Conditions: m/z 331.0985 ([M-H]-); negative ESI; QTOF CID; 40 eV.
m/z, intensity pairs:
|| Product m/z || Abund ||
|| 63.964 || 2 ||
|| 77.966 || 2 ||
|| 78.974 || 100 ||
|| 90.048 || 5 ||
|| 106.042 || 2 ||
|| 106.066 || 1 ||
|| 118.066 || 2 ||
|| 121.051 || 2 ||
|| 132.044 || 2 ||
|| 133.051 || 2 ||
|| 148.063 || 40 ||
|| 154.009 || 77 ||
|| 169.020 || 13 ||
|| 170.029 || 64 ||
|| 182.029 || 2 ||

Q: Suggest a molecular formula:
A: C14H16N6O2S
Q: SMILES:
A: Cc1nc2ccc(NCCc3ccc(S(N)(=O)=O)cc3)nn2n1
